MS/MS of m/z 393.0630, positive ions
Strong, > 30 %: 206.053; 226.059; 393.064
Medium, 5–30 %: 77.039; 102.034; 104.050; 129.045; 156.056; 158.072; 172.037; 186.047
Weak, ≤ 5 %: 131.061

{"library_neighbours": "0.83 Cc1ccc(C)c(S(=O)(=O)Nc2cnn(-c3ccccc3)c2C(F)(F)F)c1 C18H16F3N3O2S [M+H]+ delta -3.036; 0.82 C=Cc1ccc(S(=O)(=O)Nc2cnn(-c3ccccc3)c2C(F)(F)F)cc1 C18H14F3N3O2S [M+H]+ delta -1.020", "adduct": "[M+H]+", "neutral_mass": "392.0555", "formula": "C17H11F3N4O2S", "name": "3-cyano-N-[1-phenyl-5-(trifluoromethyl)-1H-pyrazol-4-yl]benzene-1-sulfonamide", "smiles": "c1c(C#N)cccc1S(=O)(=O)Nc1cnn(-c2ccccc2)c1C(F)(F)F", "instrument": "Bruker timsTOF Pro 2", "collision_energy": "20/40/60 eV combined", "ccs": "180.8"}
